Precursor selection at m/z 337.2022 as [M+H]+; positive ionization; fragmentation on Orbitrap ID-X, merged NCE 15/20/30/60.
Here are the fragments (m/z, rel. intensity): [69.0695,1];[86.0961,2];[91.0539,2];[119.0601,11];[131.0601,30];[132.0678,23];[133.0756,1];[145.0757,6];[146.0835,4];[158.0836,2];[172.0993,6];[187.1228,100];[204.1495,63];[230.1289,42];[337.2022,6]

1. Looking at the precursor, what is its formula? C20H25N4O+
2. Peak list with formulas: 230.1289 C13H16N3O+, 204.1495 C12H18N3+, 187.1228 C12H15N2+
3. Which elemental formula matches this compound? C20H24N4O
4. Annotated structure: CCC(C)C(NC(=O)NCc1ccccc1)c1nc2ccccc2[nH]1
